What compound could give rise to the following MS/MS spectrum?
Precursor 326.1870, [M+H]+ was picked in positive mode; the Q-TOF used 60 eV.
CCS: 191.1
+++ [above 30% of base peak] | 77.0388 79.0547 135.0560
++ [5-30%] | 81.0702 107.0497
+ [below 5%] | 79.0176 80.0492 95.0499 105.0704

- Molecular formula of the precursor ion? C19H24N3O2+
- Product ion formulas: 135.0560 C7H7N2O+; 107.0497 C7H7O+; 95.0499 C6H7O+; 81.0702 C6H9+; 80.0492 C5H6N+; 79.0547 C6H7+; 77.0388 C6H5+
- Neutral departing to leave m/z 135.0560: C12H17NO
- Neutral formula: C19H23N3O2
- Compute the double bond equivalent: 10
- Structure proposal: O=C(NC1CCC(Oc2ccccc2)CC1)c1cc(C2CC2)[nH]n1
